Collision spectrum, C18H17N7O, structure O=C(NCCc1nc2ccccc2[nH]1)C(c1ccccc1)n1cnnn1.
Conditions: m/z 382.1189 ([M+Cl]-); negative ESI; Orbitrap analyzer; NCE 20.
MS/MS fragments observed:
mz	norm. int. [%]	label
143.060	25	C9H7N2-
174.066	100
186.066	20
291.123	52
318.134	2
346.140	25	C18H16N7O-
